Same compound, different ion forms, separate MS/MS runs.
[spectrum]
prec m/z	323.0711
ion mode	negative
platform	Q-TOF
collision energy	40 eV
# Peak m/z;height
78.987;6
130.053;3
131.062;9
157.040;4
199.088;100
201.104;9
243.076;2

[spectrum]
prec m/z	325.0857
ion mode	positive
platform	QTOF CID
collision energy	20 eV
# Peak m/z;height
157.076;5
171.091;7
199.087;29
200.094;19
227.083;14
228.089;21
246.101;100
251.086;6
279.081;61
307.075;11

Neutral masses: 324.0784 from 323.0711 as [M-H]-, 324.0784 from 325.0857 as [M+H]+.
formula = C14H16N2O5S
fragments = from the [M+H]+ precursor, 307.075 C14H15N2O4S+, 279.081 C13H15N2O3S+, 246.101 C13H14N2O3+, 227.083 C13H11N2O2+, 199.087 C12H11N2O+
smiles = CS(=O)(=O)N1CCc2c(NC(=O)C3CC3C(=O)O)cccc21
